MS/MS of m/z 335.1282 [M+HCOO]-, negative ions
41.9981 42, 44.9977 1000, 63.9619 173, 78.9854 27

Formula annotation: C12H22N2O4S. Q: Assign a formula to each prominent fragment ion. 63.9619 O2S-; 41.9981 CNO-. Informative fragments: 41.9981 = cyanate. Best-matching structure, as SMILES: COC1(CNC(=O)N2CCS(=O)(=O)CC2C)CCC1. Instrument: Orbitrap ID-X. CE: 60% (normalized).
